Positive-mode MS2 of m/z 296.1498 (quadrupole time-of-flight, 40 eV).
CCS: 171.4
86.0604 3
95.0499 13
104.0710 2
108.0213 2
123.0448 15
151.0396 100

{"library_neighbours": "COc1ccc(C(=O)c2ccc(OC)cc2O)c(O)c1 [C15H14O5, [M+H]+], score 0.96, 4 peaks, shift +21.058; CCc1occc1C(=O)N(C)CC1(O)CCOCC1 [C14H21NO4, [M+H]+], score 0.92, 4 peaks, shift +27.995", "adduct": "[M+H]+", "formula": "C15H21NO5", "rdbe": "6", "smiles": "COc1ccc(O)c(C(=O)NCC(C)C(=O)OC(C)C)c1", "name": "propan-2-yl 3-[(2-hydroxy-5-methoxyphenyl)formamido]-2-methylpropanoate"}
